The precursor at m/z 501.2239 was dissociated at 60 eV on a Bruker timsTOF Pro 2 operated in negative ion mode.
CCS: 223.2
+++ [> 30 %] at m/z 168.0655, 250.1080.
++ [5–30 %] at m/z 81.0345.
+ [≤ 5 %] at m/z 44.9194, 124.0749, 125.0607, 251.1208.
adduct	[2M-H]-
formula	C13H17NO4
smiles	Cc1ccoc1C(=O)NC1CCC(C(=O)O)CC1
